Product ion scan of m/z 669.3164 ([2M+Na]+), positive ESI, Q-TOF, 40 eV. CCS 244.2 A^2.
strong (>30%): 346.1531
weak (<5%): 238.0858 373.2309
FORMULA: C19H21N3O2
SMILES: Cc1cccc(NC(=O)C2CCCN2C(=O)Cc2ccccc2)n1
NAME: N-(6-methylpyridin-2-yl)-1-(2-phenylacetyl)pyrrolidine-2-carboxamide
